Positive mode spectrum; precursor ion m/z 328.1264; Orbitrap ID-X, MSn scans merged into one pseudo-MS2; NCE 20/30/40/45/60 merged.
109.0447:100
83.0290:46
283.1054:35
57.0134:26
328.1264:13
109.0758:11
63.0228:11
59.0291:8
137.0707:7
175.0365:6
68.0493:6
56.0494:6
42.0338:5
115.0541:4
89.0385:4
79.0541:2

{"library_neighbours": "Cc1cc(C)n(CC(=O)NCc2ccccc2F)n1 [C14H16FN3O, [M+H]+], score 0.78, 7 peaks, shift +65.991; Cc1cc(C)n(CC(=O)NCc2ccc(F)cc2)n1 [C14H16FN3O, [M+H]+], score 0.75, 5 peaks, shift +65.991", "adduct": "[M+H]+", "neutral_mass": "327.1195", "formula": "C15H16F3N3O2", "fragments": "137.0707 C7H9N2O+; 109.0758 C6H9N2+; 63.0228 C5H3+", "smiles": "Cc1cc(C)n(CC(=O)NCc2ccccc2OC(F)(F)F)n1"}
